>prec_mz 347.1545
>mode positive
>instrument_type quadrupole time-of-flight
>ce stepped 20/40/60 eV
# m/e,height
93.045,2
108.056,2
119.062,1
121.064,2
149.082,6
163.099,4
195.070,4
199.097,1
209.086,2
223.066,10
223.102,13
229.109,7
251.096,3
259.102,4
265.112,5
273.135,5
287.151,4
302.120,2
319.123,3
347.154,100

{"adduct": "[M+H]+", "formula": "C17H22N4O2S", "name": "2-(5-methylfuran-2-yl)-4-[6-(thiomorpholin-4-yl)pyrimidin-4-yl]morpholine", "smiles": "C1CSCCN1c1cc(N2CCOC(c3ccc(C)o3)C2)ncn1"}
